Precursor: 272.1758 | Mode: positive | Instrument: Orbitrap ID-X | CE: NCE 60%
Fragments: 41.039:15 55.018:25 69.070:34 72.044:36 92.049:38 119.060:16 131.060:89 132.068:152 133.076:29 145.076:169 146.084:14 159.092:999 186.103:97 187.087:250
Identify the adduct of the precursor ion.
[M+H]+
What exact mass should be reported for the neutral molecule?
271.1685
Formula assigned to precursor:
C16H22N3O+
Fragment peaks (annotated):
187.087 C11H11N2O+, 186.103 C11H12N3+, 159.092 C10H11N2+, 145.076 C9H9N2+, 132.068 C8H8N2+, 131.060 C8H7N2+, 92.049 C6H6N+, 72.044 C3H6NO+
Which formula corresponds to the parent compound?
C16H21N3O
What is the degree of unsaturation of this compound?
8
Write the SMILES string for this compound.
[nH]1c(CCCC(=O)NC2CCCC2)nc2ccccc12
